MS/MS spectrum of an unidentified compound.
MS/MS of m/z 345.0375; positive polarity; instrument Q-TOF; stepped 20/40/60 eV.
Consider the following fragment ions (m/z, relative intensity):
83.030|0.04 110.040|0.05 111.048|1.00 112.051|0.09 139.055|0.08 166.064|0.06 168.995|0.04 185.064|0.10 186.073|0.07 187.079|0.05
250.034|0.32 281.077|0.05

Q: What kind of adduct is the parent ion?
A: [M+H]+
Q: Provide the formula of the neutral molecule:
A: C13H13FN2O4S2
Q: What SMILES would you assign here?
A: CNS(=O)(=O)c1cccc(S(=O)(=O)Nc2ccccc2F)c1
